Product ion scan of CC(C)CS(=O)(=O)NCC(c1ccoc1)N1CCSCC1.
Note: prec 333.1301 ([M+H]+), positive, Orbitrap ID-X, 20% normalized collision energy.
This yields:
above 30% of base peak: 230.084; 109.052; 333.130 | 5-30%: 104.053; 110.060; 108.044; 166.122; 57.070
